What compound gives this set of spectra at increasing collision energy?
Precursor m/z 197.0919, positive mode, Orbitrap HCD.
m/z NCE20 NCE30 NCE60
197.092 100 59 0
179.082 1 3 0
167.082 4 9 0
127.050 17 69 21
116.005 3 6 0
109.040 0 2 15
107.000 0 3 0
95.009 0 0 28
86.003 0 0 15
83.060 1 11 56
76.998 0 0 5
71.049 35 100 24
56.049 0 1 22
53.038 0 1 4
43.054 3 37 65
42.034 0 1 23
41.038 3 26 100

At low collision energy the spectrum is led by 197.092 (C9H13N2O3+); at high energy, 41.038 (C3H5+) takes over.
PRECURSOR_TYPE: [M+H]+. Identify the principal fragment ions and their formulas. 127.050 C5H7N2O2+; 109.040 C5H5N2O+; 83.060 C4H7N2+; 71.049 C4H7O+; 43.054 C3H7+; 41.038 C3H5+. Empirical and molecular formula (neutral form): C9H12N2O3. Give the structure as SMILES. Cc1nn(C2CCOC2)cc1C(=O)O.
